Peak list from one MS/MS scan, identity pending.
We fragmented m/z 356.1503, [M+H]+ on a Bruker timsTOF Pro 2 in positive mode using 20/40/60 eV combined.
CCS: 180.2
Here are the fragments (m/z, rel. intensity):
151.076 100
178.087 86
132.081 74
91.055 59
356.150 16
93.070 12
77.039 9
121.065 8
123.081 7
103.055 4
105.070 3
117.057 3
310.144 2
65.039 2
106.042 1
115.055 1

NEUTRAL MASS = 355.1420
PRECURSOR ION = C20H22NO5+
FRAGMENTS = 178.087 C10H12NO2+; 151.076 C9H11O2+; 132.081 C9H10N+
DIAGNOSTIC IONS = 91.055 = benzyl/tropylium, 77.039 = phenyl
FORMULA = C20H21NO5
RDBE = 11
GROUPS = carboxylic acid, amide, methoxy, benzene ring
SMILES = COc1cccc(OC)c1CC(=O)N1CCc2ccccc2C1C(=O)O
